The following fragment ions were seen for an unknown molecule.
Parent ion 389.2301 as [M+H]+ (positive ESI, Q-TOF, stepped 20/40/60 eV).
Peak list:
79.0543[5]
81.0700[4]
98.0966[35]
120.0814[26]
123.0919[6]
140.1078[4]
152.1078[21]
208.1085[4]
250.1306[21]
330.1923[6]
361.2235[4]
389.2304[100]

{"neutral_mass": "388.2223", "fragments": "250.1306 C11H16N5O2+, 120.0814 C8H10N+, 98.0966 C6H12N+", "formula": "C19H28N6O3", "groups": "amide; methoxy", "smiles": "COCCn1nnc2c1CC(c1nc(C3(NC(C)=O)CCCCC3)no1)CC2"}
